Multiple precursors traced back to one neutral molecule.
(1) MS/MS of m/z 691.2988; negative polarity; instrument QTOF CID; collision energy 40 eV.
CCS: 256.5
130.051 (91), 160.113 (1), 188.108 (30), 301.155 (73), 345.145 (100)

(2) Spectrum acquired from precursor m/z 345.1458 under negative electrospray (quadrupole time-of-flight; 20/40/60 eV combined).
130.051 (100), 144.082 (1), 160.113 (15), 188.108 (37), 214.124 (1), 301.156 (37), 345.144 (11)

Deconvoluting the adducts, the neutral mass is 346.1530 from 691.2988 as [2M-H]-, 346.1531 from 345.1458 as [M-H]-.
Give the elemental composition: C18H22N2O5. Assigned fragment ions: from the [M-H]- precursor, 301.156 C17H21N2O3-; 188.108 C12H14NO-; 160.113 C11H14N-; 130.051 C5H8NO3-. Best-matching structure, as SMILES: O=C(C1CCN(c2ccc(C)c(C)c2)C1=O)N1CCOCC1C(=O)O.
